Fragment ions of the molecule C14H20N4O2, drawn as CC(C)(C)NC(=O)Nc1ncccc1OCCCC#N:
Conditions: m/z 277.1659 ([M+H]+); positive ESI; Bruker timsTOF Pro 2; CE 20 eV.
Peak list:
277.1666[37] C14H21N4O2+, 221.1041[100] C10H13N4O2+, 204.0776[27] C10H10N3O2+, 178.0982[27] C9H12N3O+
CCS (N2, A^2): 165.8
